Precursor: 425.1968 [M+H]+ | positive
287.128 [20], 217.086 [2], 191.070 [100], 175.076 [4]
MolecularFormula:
C25H28O6
Identity:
FLLL31
Molecular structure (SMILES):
c1cc(OC)c(OC)cc1C=CC(=O)C(C)(C)C(=O)C=Cc1ccc(OC)c(OC)c1
Instrument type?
Orbitrap ID-X
Collision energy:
15% (normalized)
